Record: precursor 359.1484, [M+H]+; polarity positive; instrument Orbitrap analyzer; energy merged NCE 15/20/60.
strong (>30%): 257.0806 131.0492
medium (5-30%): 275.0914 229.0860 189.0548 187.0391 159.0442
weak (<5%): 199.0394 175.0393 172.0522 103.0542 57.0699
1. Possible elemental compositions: C20H22O6 (-1.4 ppm), C17H14N10 (+2.3 ppm), C14H28Cl2N2O4 (-4.2 ppm), C17H23FO7 (-4.6 ppm), C13H28ClFN4S2 (-4.7 ppm); 41 CHNOPSFCl formulas within 5 ppm
2. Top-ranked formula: C20H22O6
3. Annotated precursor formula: C20H23O6+
4. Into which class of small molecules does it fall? Phenylpropanoids and polyketides > Coumarins and derivatives
5. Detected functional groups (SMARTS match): ester; methoxy; benzene ring
6. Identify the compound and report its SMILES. C=C1COC(c2c(OC)ccc3ccc(=O)oc23)C1OC(=O)CC(C)C
